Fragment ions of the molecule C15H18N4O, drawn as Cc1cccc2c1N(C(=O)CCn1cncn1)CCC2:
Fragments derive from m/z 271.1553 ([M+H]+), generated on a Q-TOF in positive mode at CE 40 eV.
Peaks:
[118.0656] 41 (C8H8N+)
[120.0811] 22 (C8H10N+)
[129.0703] 54 (C10H9+)
[130.0664] 26 (C9H8N+)
[131.0735] 100 (C9H9N+)
[132.0809] 67 (C9H10N+)
[144.0810] 36 (C10H10N+)
[146.0607] 1000 (C9H8NO+)
[146.0972] 313 (C10H12N+)
[156.0815] 185 (C11H10N+)
[159.0686] 39 (C8H7N4+)
[160.1125] 28 (C11H14N+)
[174.0920] 551 (C11H12NO+)
[202.1236] 178 (C13H16NO+)
